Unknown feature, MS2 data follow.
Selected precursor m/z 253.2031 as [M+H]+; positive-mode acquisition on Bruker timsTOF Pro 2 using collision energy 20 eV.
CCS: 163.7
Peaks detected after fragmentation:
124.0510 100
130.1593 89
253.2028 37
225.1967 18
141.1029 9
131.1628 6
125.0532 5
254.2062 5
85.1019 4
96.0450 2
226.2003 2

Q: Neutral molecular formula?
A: C13H24N4O
Q: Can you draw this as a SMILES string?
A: N(CC)(CC(CC)CC)C(=O)CCc1c[nH]nn1
Q: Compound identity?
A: N-ethyl-N-(2-ethylbutyl)-3-(1H-1,2,3-triazol-4-yl)propanamide
